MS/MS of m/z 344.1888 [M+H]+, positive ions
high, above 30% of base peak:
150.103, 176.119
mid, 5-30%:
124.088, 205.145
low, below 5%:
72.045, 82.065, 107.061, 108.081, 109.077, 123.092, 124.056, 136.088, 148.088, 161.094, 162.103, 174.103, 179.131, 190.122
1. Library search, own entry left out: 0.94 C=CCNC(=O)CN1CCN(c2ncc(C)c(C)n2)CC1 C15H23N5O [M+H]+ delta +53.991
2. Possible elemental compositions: C18H22FN5O (+2.0 ppm), C10H29N7O2S2 (-2.6 ppm), C21H21N5 (+5.3 ppm); 37 CHNOPSFCl formulas within 10 ppm
3. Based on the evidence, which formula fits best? C18H22FN5O
4. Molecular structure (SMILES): c1cc(F)ccc1NC(=O)CN1CCN(c2ncc(C)c(C)n2)CC1
5. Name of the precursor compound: 2-[4-(4,5-dimethylpyrimidin-2-yl)piperazin-1-yl]-N-(4-fluorophenyl)acetamide
6. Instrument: Bruker timsTOF Pro 2
7. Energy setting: 40 eV
8. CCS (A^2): 190.8
